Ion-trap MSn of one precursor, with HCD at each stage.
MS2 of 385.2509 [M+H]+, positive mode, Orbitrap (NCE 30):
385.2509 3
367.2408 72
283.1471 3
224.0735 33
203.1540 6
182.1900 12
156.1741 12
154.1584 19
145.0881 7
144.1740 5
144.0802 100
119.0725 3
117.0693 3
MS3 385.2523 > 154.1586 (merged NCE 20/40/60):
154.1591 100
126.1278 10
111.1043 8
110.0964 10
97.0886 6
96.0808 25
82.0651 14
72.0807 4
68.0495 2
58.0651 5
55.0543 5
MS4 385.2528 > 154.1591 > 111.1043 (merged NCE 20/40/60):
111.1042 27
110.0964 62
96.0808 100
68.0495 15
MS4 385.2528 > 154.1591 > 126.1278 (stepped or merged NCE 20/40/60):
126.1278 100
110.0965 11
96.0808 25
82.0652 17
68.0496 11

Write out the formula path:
C20H37N2O3S+ -(C10H17NO3S)-> C10H20N+ -(C3H7)-> C7H13N+
C20H37N2O3S+ -(C10H17NO3S)-> C10H20N+ -(C2H4)-> C8H16N+
formula: C20H36N2O3S
class: Phenylbutylamines
smiles: CCN(CCCCCCC)CCCC(O)c1ccc(NS(C)(=O)=O)cc1
name: Ibutilide
